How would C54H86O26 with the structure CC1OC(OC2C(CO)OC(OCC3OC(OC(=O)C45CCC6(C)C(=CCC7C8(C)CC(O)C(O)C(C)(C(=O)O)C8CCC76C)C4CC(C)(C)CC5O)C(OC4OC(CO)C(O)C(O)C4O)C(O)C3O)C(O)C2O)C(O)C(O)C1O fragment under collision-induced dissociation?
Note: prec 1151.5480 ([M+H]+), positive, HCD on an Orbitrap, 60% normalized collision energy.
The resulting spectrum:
85.0281:100[C4H5O2+] 71.0488:42[C4H7O+] 97.0282:18[C5H5O2+] 83.0489:16[C5H7O+] 69.0332:9[C4H5O+] 145.1008:9 187.1488:8 131.0856:7
